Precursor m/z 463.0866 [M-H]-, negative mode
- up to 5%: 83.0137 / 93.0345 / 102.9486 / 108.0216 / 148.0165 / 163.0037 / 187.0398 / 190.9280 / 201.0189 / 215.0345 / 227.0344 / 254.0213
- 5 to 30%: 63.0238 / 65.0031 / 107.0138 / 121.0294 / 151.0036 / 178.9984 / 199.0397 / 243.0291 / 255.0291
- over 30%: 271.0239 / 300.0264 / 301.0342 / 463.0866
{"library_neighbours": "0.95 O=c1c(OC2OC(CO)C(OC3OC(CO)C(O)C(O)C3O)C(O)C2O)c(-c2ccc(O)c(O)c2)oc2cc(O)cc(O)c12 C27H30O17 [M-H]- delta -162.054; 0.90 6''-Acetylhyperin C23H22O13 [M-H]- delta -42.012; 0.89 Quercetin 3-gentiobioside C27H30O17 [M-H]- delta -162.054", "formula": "C21H20O12", "precursor_ion": "C21H19O12-", "neutral_losses": "C6H10O5 (an anhydrohexose) to 301.0342", "diagnostic_ions": "151.0036 = flavonoid A-ring RDA ion (1,3A-)", "class": "Phenylpropanoids and polyketides > Flavonoids > Flavonoid glycosides", "np_class": "Shikimates and Phenylpropanoids > Flavonoids", "smiles": "O=c1c(OC2OC(CO)C(O)C(O)C2O)c(-c2ccc(O)c(O)c2)oc2cc(O)cc(O)c12", "reported_from": "Hypericum perforatum, Malus pumila, Malus domestica and others", "instrument": "Orbitrap ID-X, MSn scans merged into one pseudo-MS2", "collision_energy": "NCE 20/30/40/60 merged"}
